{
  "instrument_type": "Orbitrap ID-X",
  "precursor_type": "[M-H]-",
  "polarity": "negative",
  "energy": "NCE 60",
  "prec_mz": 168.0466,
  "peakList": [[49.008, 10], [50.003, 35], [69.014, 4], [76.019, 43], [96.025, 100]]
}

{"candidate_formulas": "C8H8FNO2 (-0.2 ppm), C3H9ClFN5 (+4.9 ppm)", "formula": "C8H8FNO2", "smiles": "c1(F)cncc(CCC(=O)O)c1", "name": "3-(5-fluoropyridin-3-yl)propanoic acid"}
